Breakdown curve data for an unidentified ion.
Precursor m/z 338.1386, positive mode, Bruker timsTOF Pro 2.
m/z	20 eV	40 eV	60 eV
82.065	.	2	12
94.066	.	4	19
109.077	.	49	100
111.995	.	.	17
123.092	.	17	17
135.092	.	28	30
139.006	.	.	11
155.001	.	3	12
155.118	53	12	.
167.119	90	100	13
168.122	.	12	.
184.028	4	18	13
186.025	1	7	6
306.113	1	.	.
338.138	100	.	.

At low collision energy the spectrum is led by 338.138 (C15H21ClN5O2+); at high energy, 109.077 (C6H9N2+) takes over.
Anyone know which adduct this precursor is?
[M+H]+
Interpreted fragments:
184.028 C7H7ClN3O+; 167.119 C9H15N2O+; 155.118 C8H15N2O+; 155.001 C6H4ClN2O+; 139.006 C6H4ClN2+; 135.092 C8H11N2+; 123.092 C7H11N2+; 111.995 C5H3ClN+
Identify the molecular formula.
C15H20ClN5O2
Any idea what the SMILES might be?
N(Cc1c(C)nn(CCOC)c1C)c1ncc(C(N)=O)cc1Cl
